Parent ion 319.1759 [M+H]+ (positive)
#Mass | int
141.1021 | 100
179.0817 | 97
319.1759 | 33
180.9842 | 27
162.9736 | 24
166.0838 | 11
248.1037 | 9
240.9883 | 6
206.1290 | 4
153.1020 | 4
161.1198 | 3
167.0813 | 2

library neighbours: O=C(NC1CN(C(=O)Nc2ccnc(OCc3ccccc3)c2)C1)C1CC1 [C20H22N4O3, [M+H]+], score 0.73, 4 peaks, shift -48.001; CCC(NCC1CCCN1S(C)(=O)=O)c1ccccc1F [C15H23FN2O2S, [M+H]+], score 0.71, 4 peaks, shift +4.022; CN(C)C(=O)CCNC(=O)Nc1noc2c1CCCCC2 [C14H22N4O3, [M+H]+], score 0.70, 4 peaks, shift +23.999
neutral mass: 318.1692
candidate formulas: C16H30O2S2 (-0.3 ppm), C12H26F3N2O2P (+0.7 ppm), C16H22N4O3 (-1.8 ppm); 14 CHNOPSFCl formulas within 5 ppm
formula: C16H22N4O3
smiles: COCCc1ccnc(NC(=O)N2CC(NC(=O)C3CC3)C2)c1
instrument: Orbitrap ID-X
collision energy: NCE 20%
